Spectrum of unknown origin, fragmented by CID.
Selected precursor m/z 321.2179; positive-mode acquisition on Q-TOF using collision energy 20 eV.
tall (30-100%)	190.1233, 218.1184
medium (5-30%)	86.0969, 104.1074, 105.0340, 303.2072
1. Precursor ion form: [M+H]+
2. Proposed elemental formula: C18H28N2O3
3. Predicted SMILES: CCC(C)C(NC(=O)c1ccccc1)C(=O)NCC(C)(O)CC
